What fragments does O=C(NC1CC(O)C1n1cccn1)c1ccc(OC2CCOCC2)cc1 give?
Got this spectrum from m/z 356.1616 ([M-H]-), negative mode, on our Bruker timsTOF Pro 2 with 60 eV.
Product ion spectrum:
# +++ over 30%
92.0266; 93.0348 [C6H5O-]; 146.0237 [C8H4NO2-]
# ++ 5 to 30%
67.0322; 106.0417 [C5H4N3-]; 117.0219 [C7H3NO-]; 118.0289 [C7H4NO-]; 120.0233; 133.0404 [C7H5N2O-]; 144.0447 [C9H6NO-]; 160.0391 [C9H6NO2-]; 186.0558 [C11H8NO2-]
Collision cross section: 195.2
